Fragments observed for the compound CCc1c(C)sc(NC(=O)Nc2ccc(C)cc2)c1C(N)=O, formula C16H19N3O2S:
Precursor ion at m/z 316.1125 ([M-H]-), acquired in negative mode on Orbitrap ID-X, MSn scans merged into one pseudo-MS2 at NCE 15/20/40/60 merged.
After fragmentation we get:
over 30%: m/z 120.0329 140.0537 149.0718 183.0590
5 to 30%: m/z 41.9984 119.0251
up to 5%: m/z 111.0148 113.0430 122.0610 134.0485 316.1121
